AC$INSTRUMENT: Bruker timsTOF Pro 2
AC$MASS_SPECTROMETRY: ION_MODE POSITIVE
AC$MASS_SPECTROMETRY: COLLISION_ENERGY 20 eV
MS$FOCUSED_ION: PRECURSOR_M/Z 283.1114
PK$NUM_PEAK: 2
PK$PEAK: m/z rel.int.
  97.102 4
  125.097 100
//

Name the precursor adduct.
[M+H]+
Possible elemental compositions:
C13H18N2O3S (+1.1 ppm), C11H15FN6S (-7.7 ppm), C13H15FN2O4 (+9.0 ppm); 32 CHNOPSFCl formulas within 10 ppm
Elemental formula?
C13H18N2O3S
What's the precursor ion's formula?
C13H19N2O3S+
Exercise: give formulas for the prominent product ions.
125.097 C8H13O+, 97.102 C7H13+
Best-matching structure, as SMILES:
CC1(C)C(C(=O)NCc2nc(C(=O)O)cs2)C1(C)C
